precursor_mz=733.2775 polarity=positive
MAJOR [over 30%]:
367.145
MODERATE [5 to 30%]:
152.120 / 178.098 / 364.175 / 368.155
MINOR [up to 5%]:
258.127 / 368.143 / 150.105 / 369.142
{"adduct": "[2M+H]+", "formula": "C16H22N4O4S", "groups": "amide; sulfonamide; piperidine; furan; pyrazole", "smiles": "Cc1oc(S(=O)(=O)N(C)C)cc1C(=O)N1CCCC(c2ccn[nH]2)C1", "name": "N,N,5-trimethyl-4-[3-(1H-pyrazol-5-yl)piperidine-1-carbonyl]furan-2-sulfonamide", "instrument": "Bruker timsTOF Pro 2", "collision_energy": "20/40/60 eV combined", "ccs": "253.0"}
